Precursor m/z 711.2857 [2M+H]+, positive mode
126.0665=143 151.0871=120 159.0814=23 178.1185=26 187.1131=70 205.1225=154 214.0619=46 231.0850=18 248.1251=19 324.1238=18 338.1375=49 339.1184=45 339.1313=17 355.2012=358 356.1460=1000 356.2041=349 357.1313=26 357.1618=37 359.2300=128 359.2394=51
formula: C16H17N7O3
smiles: NC(=O)c1cc(C(=O)NCCCc2nc(=O)[nH][nH]2)nn1-c1ccccc1
instrument: Bruker timsTOF Pro 2
collision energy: 40 eV
ccs: 257.8
